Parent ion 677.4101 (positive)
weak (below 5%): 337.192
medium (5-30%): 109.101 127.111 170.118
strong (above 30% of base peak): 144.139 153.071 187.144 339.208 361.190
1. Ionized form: [2M+H]+
2. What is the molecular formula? C18H27FN2O3
3. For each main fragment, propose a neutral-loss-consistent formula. 339.208 C18H28FN2O3+; 187.144 C9H19N2O2+; 170.118 C9H16NO2+; 153.071 C9H10FO+; 144.139 C8H18NO+
4. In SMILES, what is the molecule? O(C)c1cccc(F)c1C(C)NC(=O)NCC1CCOC1C(C)C
5. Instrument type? Bruker timsTOF Pro 2
6. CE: 40 eV
7. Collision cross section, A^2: 260.0
